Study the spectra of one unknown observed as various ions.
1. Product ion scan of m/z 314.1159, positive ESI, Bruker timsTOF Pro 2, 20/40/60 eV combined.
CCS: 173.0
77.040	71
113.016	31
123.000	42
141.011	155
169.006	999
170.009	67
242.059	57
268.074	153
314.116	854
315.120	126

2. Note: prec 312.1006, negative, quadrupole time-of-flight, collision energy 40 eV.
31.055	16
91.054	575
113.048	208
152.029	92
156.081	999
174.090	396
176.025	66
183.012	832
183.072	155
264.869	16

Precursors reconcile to 313.1086 from 314.1159 as [M+H]+, 313.1079 from 312.1006 as [M-H]-.
Question: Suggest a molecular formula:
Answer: C15H20ClNO4
Question: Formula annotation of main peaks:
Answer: from the [M-H]- precursor, 113.048 C5H7NO2-, 91.054 C7H7-
Question: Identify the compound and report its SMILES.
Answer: CCOCC1CN(Cc2cc(C(=O)O)ccc2Cl)CCO1
Question: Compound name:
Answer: 4-chloro-3-{[2-(ethoxymethyl)morpholin-4-yl]methyl}benzoic acid
